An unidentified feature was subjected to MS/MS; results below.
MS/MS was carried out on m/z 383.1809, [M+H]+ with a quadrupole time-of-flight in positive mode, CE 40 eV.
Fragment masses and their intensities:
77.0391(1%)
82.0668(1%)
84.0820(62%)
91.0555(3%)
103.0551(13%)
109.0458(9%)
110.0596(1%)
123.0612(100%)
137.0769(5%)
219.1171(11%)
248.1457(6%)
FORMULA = C19H27FN2O3S
GROUPS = amide, tertiary amine, benzene ring, piperidine, aryl fluoride
SMILES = CC(CC(=O)N1CCC(N2CCS(=O)(=O)CC2)CC1)c1ccccc1F
